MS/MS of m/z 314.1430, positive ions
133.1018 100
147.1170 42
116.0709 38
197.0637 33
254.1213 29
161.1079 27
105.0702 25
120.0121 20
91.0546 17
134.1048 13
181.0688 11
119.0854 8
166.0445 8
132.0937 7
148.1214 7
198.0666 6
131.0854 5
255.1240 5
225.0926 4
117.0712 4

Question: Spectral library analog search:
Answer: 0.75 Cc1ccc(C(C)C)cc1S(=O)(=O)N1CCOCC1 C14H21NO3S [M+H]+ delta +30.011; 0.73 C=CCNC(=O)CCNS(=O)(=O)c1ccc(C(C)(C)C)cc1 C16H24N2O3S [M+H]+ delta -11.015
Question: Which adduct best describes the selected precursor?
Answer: [M+H]+
Question: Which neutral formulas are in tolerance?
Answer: C14H21FN3O2P (+0.6 ppm), C16H19N5S (-1.3 ppm), C15H23NO4S (+3.0 ppm), C19H15N5 (+9.5 ppm); 30 CHNOPSFCl formulas within 10 ppm
Question: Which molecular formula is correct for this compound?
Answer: C15H23NO4S
Question: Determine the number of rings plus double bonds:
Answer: 5
Question: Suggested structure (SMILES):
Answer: CC(C)(C)c1ccc(S(=O)(=O)CCNC(=O)COC)cc1
Question: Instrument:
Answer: Bruker timsTOF Pro 2
Question: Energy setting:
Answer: 40 eV
Question: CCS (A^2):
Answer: 178.5
